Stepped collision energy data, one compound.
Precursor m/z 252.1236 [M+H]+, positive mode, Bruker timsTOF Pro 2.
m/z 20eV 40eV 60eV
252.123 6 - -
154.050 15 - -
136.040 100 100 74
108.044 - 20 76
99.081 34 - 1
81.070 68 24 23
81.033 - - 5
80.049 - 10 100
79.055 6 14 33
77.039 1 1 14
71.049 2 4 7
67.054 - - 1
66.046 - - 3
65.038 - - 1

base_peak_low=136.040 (C7H6NO2+); base_peak_high=80.049 (C5H6N+)
FRAGMENTS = 154.050 C7H8NO3+; 136.040 C7H6NO2+; 108.044 C6H6NO+; 99.081 C6H11O+; 81.070 C6H9+; 80.049 C5H6N+; 79.055 C6H7+; 77.039 C6H5+
FORMULA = C13H17NO4
SMILES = O(CCC1CCCO1)C(=O)c1ccc(C)[nH]c1=O
